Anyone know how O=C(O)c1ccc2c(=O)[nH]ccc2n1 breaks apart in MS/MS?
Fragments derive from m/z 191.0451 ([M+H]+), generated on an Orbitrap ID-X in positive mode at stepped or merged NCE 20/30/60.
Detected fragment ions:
63.0226 = 5 | 90.0335 = 17 | 108.0441 = 3 | 117.0444 = 52 | 145.0394 = 14 | 147.0550 = 4 | 163.0498 = 100 | 191.0446 = 41
